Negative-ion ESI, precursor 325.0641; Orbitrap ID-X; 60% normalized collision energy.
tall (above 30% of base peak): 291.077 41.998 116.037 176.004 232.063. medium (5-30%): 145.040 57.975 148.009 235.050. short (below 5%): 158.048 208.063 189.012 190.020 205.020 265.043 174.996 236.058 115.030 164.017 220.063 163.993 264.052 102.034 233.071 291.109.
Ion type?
[M-H]-
Neutral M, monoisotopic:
326.0725
Report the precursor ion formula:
C17H13N2O3S-
Fragmentation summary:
189.012 C9H5N2OS-; 176.004 C8H4N2OS-; 148.009 C7H4N2S-; 145.040 C8H5N2O-; 116.037 C7H4N2-; 41.998 CNO-
m/z 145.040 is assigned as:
C8H5N2O-
What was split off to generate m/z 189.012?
C8H8O2
Any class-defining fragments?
41.998 = cyanate
Q: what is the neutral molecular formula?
C17H14N2O3S
Double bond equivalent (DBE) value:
12
Annotated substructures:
ester; methoxy; thioether; benzene ring; pyrimidine
Structure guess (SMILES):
COC(=O)c1ccc(CSc2nc(=O)c3ccccc3[nH]2)cc1
